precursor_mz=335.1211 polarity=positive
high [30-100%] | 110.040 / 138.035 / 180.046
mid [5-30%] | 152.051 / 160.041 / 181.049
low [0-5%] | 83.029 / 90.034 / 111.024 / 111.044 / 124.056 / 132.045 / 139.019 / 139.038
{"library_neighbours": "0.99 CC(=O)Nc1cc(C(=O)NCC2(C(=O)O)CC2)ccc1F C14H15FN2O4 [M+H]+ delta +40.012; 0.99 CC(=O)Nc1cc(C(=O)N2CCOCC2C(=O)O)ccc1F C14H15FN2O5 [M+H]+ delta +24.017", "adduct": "[M+H]+", "neutral_mass": "334.1129", "formula": "C17H16F2N2O3", "precursor_ion": "C17H17F2N2O3+", "smiles": "CCOc1ccc(F)cc1NC(=O)c1ccc(F)c(NC(C)=O)c1", "name": "3-acetamido-N-(2-ethoxy-5-fluorophenyl)-4-fluorobenzamide", "instrument": "Bruker timsTOF Pro 2", "collision_energy": "40 eV", "ccs": "176.0"}
